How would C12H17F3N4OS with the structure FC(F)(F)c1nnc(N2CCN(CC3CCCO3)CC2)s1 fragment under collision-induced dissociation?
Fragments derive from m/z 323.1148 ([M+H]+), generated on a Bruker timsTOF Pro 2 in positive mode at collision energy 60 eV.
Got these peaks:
+++, 30-100%: 86.006	169.005	196.016 [C5H5F3N3S+]	222.031 [C7H7F3N3S+]. ++, 5-30%: 80.050 [C5H6N+]	82.065 [C5H8N+]	100.021	152.973 [C3F3N2S+].
Ion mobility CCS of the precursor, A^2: 173.0
